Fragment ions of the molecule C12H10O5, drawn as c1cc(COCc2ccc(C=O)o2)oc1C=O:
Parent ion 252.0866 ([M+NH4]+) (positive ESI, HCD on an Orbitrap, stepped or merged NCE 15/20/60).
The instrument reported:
235.0601	34
207.0652	21
177.0545	13
109.0281	100
81.0332	86
53.0384	23
